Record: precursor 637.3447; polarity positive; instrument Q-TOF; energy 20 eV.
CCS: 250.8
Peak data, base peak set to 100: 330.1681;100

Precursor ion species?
[2M+Na]+
Neutral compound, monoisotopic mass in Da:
307.1784
Provide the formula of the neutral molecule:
C17H25NO4
Main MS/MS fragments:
330.1681 C17H25NNaO4+
